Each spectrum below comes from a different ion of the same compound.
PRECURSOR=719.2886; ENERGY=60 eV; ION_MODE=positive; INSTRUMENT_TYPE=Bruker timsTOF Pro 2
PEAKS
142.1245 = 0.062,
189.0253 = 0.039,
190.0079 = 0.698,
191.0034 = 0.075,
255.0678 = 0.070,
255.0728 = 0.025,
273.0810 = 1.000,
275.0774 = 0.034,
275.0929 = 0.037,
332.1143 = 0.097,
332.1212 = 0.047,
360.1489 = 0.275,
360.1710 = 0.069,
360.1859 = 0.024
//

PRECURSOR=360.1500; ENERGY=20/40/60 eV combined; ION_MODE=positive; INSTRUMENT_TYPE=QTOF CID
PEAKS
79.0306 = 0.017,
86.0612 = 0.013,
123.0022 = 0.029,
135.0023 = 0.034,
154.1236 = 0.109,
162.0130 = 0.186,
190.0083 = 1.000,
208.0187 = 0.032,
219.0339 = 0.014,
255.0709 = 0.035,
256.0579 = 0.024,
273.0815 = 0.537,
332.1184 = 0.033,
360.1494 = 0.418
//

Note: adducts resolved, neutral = 359.1407 from 719.2886 as [2M+H]+, 359.1427 from 360.1500 as [M+H]+.
Based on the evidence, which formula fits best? C17H21N5O2S
Q: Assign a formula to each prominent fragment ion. from the [M+H]+ precursor, 273.0815 C13H13N4OS+, 255.0709 C13H11N4S+, 190.0083 C8H4N3OS+, 162.0130 C7H4N3S+, 154.1236 C9H16NO+
Write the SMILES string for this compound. CC1C(N2CCOCC2)CCN1C(=O)c1csc(-c2cnccn2)n1
